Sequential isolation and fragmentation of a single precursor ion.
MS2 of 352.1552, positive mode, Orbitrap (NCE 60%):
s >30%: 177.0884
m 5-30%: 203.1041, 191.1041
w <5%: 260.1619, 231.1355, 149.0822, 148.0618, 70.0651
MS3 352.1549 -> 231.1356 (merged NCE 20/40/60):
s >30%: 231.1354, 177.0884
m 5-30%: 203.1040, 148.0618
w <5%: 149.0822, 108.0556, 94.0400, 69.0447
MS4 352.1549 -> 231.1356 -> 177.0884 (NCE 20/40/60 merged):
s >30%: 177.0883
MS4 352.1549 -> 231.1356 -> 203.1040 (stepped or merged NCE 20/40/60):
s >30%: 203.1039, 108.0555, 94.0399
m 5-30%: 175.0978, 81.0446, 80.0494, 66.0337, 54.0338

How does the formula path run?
C14H22N7O2S+ -(C3H7NO2S)-> C11H15N6+ -(C4H6)-> C7H9N6+
C14H22N7O2S+ -(C3H7NO2S)-> C11H15N6+ -(C2H4)-> C9H11N6+
adduct: [M+H]+
formula: C14H21N7O2S
smiles: c1(-c2nnc(N3CCC(N4CCCS4(=O)=O)CC3)n2C)ccn[nH]1
